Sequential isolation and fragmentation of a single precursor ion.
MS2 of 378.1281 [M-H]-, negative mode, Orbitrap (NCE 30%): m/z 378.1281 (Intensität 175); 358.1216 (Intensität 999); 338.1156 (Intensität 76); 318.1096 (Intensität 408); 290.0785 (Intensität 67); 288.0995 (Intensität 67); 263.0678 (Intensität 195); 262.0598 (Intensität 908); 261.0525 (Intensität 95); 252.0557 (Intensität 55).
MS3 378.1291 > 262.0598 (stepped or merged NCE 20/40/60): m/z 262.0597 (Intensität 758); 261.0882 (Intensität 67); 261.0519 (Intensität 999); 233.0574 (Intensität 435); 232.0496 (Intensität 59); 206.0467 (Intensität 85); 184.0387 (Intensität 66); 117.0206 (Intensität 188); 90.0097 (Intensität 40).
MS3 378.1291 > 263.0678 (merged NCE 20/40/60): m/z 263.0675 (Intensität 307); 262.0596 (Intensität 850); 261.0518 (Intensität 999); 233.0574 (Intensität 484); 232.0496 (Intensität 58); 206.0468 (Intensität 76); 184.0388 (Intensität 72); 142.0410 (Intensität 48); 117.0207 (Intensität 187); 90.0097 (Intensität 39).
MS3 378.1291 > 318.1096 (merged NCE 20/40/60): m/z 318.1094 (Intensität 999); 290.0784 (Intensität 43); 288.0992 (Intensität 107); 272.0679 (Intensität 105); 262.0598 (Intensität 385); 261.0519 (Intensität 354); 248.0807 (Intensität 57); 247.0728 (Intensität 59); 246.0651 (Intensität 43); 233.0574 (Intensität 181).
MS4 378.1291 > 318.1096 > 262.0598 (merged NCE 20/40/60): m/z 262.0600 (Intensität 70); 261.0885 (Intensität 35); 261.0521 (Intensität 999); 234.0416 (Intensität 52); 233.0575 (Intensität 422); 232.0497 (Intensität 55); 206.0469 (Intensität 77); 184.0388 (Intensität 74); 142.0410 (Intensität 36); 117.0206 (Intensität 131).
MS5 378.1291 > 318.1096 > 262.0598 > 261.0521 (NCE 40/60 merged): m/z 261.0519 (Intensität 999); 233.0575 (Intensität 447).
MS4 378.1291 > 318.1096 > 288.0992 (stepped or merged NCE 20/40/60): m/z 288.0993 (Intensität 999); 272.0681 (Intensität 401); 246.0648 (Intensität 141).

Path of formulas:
C16H15F3N7O- -(C3H8F3N)-> C13H7N6O-
C16H15F3N7O- -(F3H3)-> C16H12N7O- -(C3H6N)-> C13H6N6O- -(H)-> C13H5N6O-
C16H15F3N7O- -(F3H3)-> C16H12N7O- -(CH2O)-> C15H10N7-
Question: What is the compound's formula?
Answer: C16H16F3N7O
Question: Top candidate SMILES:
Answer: N#Cc1cnc(Nc2cc(NCC3CNCCO3)c(C(F)(F)F)cn2)cn1
